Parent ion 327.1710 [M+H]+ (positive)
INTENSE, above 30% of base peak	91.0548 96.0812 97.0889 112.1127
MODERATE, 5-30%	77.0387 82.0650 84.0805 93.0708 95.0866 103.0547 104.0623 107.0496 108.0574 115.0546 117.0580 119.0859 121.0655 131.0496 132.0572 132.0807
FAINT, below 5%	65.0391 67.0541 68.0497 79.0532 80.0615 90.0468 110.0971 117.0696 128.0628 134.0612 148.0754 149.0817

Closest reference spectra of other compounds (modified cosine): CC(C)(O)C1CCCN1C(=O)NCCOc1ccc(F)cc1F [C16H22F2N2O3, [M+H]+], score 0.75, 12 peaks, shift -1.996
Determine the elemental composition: C19H22N2O3
Elemental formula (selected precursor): C19H23N2O3+
Identify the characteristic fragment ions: 91.0548 = benzyl/tropylium, 77.0387 = phenyl
What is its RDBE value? 10
Structural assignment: COc1ccccc1C1CC1NC(=O)NCCc1cccc(O)c1
Exam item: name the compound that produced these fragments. 1-[2-(3-hydroxyphenyl)ethyl]-3-[2-(2-methoxyphenyl)cyclopropyl]urea
MS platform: Bruker timsTOF Pro 2
Which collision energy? 60 eV
CCS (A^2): 175.5
